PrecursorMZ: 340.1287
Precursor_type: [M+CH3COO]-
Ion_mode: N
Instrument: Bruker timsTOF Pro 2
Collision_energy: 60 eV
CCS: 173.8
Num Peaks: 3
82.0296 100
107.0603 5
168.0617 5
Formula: C16H15N3O2
Smiles: c1(-c2ncc(C)o2)cccc(NC(=O)c2cccn2C)c1
